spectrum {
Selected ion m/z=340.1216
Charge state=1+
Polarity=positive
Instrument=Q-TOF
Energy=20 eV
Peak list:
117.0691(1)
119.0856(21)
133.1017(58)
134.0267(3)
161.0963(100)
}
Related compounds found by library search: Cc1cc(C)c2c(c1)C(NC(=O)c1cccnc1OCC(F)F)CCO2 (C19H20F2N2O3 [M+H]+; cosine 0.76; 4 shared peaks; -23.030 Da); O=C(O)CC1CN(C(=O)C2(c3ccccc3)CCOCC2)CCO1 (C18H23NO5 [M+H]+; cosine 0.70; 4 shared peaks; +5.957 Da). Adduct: [M+H]+. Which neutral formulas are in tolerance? C16H21NO5S (+0.8 ppm), C16H19ClFN3O2 (-1.9 ppm), C10H19F5N3O2P (+2.4 ppm), C11H22ClF4N3S (-4.7 ppm); 65 CHNOPSFCl formulas within 10 ppm. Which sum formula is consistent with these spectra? C16H21NO5S. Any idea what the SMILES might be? Cc1cc(C)cc(CCC(=O)N2CCS(=O)(=O)CC2C(=O)O)c1.
